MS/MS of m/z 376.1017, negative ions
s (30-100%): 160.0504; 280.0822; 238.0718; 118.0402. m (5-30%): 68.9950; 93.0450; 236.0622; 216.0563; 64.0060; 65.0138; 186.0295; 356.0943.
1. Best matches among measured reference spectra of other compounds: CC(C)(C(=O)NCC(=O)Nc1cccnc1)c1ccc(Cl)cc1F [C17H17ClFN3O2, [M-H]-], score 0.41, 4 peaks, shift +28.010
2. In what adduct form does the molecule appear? [M-H]-
3. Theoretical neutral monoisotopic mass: 377.1100
4. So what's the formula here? C17H14F3N5O2
5. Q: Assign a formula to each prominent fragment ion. 238.0718 C12H8N5O-, 93.0450 C5H5N2-, 68.9950 CF3-
6. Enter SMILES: O=C(Nc1cccnc1)c1cnn2c1NC(c1ccco1)CC2C(F)(F)F
7. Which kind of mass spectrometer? Orbitrap ID-X
8. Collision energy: NCE 45
